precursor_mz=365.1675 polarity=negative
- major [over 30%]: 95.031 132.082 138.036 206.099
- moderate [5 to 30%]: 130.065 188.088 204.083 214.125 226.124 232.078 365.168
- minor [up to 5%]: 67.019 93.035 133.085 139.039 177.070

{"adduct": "[M-H]-", "neutral_mass": "366.1744", "formula": "C22H23FN2O2", "fragments": "232.078 C13H11FNO2-, 206.099 C12H13FNO-, 204.083 C12H11FNO-, 188.088 C12H11FN-, 138.036 C7H5FNO-, 132.082 C9H10N-, 130.065 C9H8N-, 95.031 C6H4F-", "smiles": "O=C(Nc1ccc2c(c1)CCC2)C1CCN(C(=O)c2ccc(F)cc2)CC1", "name": "N-(2,3-dihydro-1H-inden-5-yl)-1-(4-fluorobenzoyl)piperidine-4-carboxamide", "instrument": "Bruker timsTOF Pro 2", "collision_energy": "40 eV", "ccs": "200.7"}
